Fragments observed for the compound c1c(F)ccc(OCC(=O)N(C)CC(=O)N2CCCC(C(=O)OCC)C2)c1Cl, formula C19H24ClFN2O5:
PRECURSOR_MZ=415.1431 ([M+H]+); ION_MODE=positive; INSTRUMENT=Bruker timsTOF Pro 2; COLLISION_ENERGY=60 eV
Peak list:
84.082 10 C5H10N+
95.030 18 C6H4F+
112.077 7 C6H10NO+
128.991 17 C6H3ClF+
131.007 23 C6H5ClF+
156.998 5
158.118 9 C8H16NO2+
159.001 100 C7H5ClFO+
